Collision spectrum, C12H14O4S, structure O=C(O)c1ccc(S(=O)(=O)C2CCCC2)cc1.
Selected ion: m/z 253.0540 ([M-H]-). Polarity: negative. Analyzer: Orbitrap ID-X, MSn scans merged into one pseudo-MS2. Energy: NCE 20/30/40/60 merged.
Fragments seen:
[63.9622, 100] "O2S-"
[64.9700, 3] "HO2S-"
[93.0344, 2] "C6H5O-"
[133.0326, 30] "C5H9O2S-"
[139.9932, 19] "C6H4O2S-"
[141.0013, 52] "C6H5O2S-"
[209.0635, 65] "C11H13O2S-"
[253.0534, 20] "C12H13O4S-"
